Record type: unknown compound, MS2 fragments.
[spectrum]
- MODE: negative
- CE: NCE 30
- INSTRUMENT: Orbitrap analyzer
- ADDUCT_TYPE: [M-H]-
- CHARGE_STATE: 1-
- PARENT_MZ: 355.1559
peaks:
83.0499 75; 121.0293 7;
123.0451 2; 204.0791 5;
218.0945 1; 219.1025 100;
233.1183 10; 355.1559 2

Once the [M-H]- adduct is accounted for, M = 355.1559 + 1.0073 = 356.1632 Da.
How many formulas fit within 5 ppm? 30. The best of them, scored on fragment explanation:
C14H24N6O3S +0.3 ppm, 100%
C18H25FO6 -1.0 ppm, 100%
C21H24O5 +2.3 ppm, 100%
C19H26F2O2S +2.9 ppm, 100%
Result: C21H24O5 (+2.3 ppm, RDBE 10). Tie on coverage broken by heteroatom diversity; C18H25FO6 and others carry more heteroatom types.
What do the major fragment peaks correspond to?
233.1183 C14H17O3-, loss of C7H6O2
219.1025 C13H15O3-, loss of C8H8O2
204.0791 C12H12O3-, loss of C9H11O2
121.0293 C7H5O2-, loss of C14H18O3
83.0499 C5H7O-, loss of C16H16O4
Assigned: Gingerenone A / C21H24O5 / COc1cc(CCC=CC(=O)CCc2ccc(O)c(OC)c2)ccc1O
Stereo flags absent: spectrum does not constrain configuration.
